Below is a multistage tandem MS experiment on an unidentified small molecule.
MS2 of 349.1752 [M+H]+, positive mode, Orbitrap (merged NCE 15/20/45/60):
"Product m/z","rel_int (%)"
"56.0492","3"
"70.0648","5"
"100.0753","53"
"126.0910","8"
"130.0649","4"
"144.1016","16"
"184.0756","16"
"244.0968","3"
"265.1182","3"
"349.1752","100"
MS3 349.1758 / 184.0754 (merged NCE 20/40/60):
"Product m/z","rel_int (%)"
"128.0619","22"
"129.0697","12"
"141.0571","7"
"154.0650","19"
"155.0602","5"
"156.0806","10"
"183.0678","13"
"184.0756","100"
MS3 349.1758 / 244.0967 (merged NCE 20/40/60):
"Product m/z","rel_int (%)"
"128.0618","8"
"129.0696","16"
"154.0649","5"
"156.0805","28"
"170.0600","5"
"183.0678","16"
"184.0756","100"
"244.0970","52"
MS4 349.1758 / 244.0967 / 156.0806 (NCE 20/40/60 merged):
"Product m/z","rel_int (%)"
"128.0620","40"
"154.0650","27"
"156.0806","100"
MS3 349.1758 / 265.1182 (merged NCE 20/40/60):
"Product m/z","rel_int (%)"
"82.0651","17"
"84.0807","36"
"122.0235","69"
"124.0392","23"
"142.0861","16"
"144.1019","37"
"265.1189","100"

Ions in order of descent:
C18H25N2O5+, minus C6H15NO4 gives C12H10NO+
C18H25N2O5+, minus C4H11NO2 gives C14H14NO3+, minus C3H4O3 gives C11H10N+
- Candidate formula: C18H24N2O5
- Report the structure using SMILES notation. O=C(Cc1c[nH]c2ccc(OCC(O)CN3CCOCC3)cc12)OC
